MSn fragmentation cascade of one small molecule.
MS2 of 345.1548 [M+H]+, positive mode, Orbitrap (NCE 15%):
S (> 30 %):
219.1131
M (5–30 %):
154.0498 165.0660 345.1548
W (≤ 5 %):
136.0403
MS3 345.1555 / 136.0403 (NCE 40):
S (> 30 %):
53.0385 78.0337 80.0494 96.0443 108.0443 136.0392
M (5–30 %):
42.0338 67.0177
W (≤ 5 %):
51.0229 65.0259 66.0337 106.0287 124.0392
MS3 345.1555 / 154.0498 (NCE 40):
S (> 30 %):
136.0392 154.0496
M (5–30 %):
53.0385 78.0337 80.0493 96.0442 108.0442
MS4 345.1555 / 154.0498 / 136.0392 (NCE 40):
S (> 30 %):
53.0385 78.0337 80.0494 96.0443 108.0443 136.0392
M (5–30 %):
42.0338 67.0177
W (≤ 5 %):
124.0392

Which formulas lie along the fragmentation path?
C17H21N4O4+, minus C10H15N3O2 gives C7H6NO2+
{"formula": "C17H20N4O4", "smiles": "COc1nccnc1OC1CCCN(C(=O)c2cccn(C)c2=O)C1"}
